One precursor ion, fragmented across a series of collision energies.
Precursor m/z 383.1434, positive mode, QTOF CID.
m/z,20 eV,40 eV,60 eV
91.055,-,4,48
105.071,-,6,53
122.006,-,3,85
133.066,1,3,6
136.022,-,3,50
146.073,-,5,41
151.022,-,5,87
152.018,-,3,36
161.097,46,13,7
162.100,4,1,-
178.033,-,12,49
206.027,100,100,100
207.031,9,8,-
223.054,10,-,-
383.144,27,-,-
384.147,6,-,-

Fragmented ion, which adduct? [M+H]+. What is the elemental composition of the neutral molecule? C21H22N2O3S. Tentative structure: COc1ccccc1C1(CNC(=O)c2ccc3c(c2)NC(=O)CCS3)CC1. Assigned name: N-{[1-(2-methoxyphenyl)cyclopropyl]methyl}-4-oxo-2,3,4,5-tetrahydro-1,5-benzothiazepine-7-carboxamide.
